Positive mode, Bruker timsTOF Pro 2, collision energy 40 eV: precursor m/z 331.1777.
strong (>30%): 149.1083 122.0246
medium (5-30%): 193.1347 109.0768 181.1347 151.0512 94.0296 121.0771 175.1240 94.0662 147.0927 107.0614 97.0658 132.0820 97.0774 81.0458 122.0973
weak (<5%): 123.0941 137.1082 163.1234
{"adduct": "[M+H-H2O]+", "precursor_ion": "C17H23N4O3+", "formula": "C17H24N4O4", "groups": "carboxylic acid; amide; piperidine; pyrazole", "smiles": "C1CCCCN1C(=O)C1CCCN(C(=O)c2c(C(=O)O)cnn2C)C1"}
